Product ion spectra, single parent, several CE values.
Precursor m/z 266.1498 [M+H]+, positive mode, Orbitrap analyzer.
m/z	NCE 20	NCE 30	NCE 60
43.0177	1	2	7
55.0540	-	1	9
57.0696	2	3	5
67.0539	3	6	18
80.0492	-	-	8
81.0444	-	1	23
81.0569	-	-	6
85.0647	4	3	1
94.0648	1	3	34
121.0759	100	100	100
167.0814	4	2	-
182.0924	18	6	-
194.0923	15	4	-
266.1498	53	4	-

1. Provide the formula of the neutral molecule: C13H19N3O3
2. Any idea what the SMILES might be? O=C(NOC1CCOCC1)C1CCCc2ccnn21
